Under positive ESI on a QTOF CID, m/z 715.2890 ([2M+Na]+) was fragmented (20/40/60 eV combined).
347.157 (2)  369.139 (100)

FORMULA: C19H20F2N2O2
